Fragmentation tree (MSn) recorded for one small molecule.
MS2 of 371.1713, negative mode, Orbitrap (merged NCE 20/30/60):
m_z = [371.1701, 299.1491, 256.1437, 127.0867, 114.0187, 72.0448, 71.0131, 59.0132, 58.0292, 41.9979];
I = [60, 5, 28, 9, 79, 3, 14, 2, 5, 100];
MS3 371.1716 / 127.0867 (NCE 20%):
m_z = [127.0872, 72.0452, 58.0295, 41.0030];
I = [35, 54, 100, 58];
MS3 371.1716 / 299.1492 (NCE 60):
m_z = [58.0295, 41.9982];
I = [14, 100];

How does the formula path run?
C19H23N4O4-, minus C13H12N2O3 gives C6H11N2O-
C19H23N4O4-, minus C3H4O2 gives C16H19N4O2-
adduct	[M-H]-
formula	C19H24N4O4
smiles	O=C(O)CCNC(=O)N1CCN(C(=O)CCc2c[nH]c3ccccc23)CC1
